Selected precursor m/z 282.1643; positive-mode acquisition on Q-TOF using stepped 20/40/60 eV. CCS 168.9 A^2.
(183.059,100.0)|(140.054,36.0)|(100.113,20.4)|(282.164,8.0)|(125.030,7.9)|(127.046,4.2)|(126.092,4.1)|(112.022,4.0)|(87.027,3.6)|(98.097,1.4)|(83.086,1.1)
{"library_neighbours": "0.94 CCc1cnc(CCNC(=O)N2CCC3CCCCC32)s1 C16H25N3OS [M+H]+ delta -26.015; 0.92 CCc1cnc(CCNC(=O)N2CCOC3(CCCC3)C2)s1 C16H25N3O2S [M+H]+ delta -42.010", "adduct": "[M+H]+", "candidate_formulas": "C9H18F3N7 (-2.0 ppm), C14H23N3OS (+3.0 ppm), C19H20FN (-3.4 ppm), C7H20FN9S (+8.5 ppm), C15H24NO2P (+9.1 ppm); 15 CHNOPSFCl formulas within 10 ppm", "formula": "C14H23N3OS", "precursor_ion": "C14H24N3OS+", "smiles": "CCc1cnc(CCNC(=O)N2CCCCCC2)s1", "name": "N-[2-(5-ethyl-1,3-thiazol-2-yl)ethyl]azepane-1-carboxamide"}
